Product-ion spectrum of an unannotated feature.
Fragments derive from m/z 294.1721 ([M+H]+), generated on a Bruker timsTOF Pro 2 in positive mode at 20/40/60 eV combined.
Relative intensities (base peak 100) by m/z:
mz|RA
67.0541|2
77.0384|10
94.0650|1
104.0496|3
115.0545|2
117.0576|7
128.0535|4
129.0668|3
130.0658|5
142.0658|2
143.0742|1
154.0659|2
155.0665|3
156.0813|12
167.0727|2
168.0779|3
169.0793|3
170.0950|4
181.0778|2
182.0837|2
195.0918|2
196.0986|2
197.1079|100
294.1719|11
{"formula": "C17H19N5", "name": "3,5-dimethyl-1-({1-phenyl-1H,4H,5H,6H-cyclopenta[c]pyrazol-3-yl}methyl)-1H-1,2,4-triazole", "smiles": "Cc1nc(C)n(Cc2nn(-c3ccccc3)c3c2CCC3)n1"}
